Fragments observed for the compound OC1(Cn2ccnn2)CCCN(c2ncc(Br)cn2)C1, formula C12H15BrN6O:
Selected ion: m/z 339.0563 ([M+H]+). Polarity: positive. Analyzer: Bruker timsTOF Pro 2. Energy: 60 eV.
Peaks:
**dominant (> 30 %)** 156.9399 [C4H2BrN2+], 77.0387, 185.9663 [C5H5BrN3+], 173.9660 [C4H5BrN3+], 235.9824 [C9H7BrN3+], 107.0486, 211.9819 [C7H7BrN3+], 95.0485 [C6H7O+], 133.0636
**intermediate (5–30 %)** 79.0543 [C6H7+], 223.9825 [C8H7BrN3+], 252.0133 [C10H11BrN3+]
